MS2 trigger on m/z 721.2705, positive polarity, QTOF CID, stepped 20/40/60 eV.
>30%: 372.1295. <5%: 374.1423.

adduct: [2M+Na]+
formula: C18H18F3N3O
